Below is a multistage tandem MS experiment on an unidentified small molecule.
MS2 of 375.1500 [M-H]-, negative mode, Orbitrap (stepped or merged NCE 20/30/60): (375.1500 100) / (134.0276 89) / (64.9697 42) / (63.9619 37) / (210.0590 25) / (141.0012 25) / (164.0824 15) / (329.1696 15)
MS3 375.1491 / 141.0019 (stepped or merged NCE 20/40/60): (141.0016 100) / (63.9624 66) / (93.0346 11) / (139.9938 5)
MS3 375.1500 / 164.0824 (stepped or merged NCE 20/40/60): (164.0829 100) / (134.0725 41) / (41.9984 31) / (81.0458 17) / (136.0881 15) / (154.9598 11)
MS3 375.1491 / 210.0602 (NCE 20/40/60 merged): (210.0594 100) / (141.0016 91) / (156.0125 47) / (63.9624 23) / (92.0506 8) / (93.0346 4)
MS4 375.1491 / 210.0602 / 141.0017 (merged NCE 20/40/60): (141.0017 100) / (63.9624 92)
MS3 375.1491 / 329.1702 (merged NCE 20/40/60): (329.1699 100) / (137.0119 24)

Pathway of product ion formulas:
C18H23N4O3S-, minus C12H18N4O gives C6H5O2S-
C18H23N4O3S-, minus C10H13NO2S gives C8H10N3O-
C18H23N4O3S-, minus C8H11N3O gives C10H12NO2S-, minus C4H7N gives C6H5O2S-
Question: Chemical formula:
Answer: C18H24N4O3S
Question: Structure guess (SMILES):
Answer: c1c(C(=O)NCCCc2cnn(C)c2)cccc1S(=O)(=O)N1CCCC1
